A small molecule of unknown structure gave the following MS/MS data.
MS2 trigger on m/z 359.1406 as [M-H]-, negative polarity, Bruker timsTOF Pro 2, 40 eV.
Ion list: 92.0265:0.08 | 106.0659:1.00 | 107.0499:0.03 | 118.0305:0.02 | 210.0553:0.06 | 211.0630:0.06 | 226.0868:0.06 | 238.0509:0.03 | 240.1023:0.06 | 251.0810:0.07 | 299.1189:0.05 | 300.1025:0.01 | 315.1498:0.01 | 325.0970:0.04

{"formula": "C22H20N2O3", "smiles": "COc1cccc(C(=O)Nc2ccccc2C(=O)Nc2cccc(C)c2)c1"}
